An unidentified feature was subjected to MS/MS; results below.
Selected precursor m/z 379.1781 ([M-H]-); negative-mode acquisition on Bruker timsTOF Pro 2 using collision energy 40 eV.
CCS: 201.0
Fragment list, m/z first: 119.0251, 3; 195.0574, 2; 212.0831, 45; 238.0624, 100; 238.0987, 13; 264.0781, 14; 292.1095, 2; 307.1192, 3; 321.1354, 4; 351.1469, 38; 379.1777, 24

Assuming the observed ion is [M-H]-, M is 379.1781 + 1.0073 = 380.1854 Da.
Got 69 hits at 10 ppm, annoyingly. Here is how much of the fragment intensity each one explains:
C14H24N10OS -0.4 ppm, 99%
C21H24N4O3 +1.4 ppm, 100%
C11H22F2N10O3 +2.5 ppm, 99%
C17H28F3N2O2P +3.5 ppm, 100%
Tied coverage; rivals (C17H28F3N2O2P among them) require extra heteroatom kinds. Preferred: C21H24N4O3, +1.4 ppm, RDBE 12.
Interpreting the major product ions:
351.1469 C19H19N4O3-, loss of ethylene (C2H4)
321.1354 C18H17N4O2-, loss of C3H6O
264.0781 C15H10N3O2-, loss of C6H13NO
238.0987 C14H12N3O-, loss of C7H11NO2
238.0624 C13H8N3O2-, loss of C8H15NO
212.0831 C12H10N3O-, loss of C9H13NO2
119.0251 C6H3N2O-, loss of C15H20N2O2
Identified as 3-[1-(morpholin-4-yl)cyclobutaneamido]-N-(pyridin-2-yl)benzamide (C21H24N4O3); SMILES: O=C(Nc1ccccn1)c1cccc(NC(=O)C2(N3CCOCC3)CCC2)c1
